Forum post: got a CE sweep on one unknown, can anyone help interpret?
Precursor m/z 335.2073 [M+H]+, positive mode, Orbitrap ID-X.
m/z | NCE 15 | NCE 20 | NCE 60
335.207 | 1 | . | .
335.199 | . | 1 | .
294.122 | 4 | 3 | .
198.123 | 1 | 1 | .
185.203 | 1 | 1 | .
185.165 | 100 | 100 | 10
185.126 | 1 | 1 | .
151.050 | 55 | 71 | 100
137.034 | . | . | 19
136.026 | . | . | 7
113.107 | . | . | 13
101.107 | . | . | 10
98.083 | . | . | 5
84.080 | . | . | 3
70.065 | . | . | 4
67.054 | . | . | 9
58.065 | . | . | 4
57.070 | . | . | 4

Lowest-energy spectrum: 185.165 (C10H21N2O+) on top. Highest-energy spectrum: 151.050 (C7H7N2O2+) on top.
Interpreted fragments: 185.165 C10H21N2O+, 151.050 C7H7N2O2+, 137.034 C6H5N2O2+, 113.107 C6H13N2+
Which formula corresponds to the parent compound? C17H26N4O3
Translate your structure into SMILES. COc1cc(NC(=O)N2CCN(C3CCOCC3)CC2C)ccn1
